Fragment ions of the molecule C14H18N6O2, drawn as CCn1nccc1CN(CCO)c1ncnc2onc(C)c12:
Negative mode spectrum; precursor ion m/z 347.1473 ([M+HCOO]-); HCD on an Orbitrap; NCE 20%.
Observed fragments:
44.9977, 100; 301.1409, 17 "C14H17N6O2-"; 241.0960, 15
